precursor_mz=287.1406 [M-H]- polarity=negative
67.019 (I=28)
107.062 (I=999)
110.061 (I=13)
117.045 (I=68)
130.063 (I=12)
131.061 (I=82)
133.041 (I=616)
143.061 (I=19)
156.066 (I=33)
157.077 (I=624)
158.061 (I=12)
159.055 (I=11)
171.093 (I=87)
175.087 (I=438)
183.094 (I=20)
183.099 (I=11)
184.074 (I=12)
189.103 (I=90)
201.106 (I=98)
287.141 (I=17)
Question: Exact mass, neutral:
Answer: 288.1474
Question: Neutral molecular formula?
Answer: C16H20N2O3
Question: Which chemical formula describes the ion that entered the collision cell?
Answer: C16H19N2O3-
Question: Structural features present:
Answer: amide, lactam, benzene ring
Question: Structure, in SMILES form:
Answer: CC1CC(=O)Nc2ccccc2N1C(=O)C1CCCOC1
Question: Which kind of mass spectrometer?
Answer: Bruker timsTOF Pro 2
Question: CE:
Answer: 40 eV
Question: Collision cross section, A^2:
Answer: 171.5
